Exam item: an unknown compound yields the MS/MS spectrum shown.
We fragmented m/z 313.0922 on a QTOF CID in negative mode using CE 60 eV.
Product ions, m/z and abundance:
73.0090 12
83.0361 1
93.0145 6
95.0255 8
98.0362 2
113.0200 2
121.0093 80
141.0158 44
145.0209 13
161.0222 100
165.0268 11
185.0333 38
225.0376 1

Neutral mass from [M-H]-: 313.0922 + 1.0073 = 314.0995 Da.
Mass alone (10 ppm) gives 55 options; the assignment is C13H13F3N4O2, error +1.3 ppm, RDBE 8.
Candidate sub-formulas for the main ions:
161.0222 C7H4F3O-, loss of C6H8N4O
141.0158 C7H3F2O-, loss of C6H9FN4O
121.0093 C7H2FO-, loss of C6H10F2N4O
Annotated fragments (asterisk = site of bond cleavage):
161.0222 *Oc1ccc(C(F)(F)F)cc1
Verdict: N-(4-methyl-4H-1,2,4-triazol-3-yl)-2-[4-(trifluoromethyl)phenoxy]propanamide, formula C13H13F3N4O2, SMILES CC(Oc1ccc(C(F)(F)F)cc1)C(=O)Nc1nncn1C.
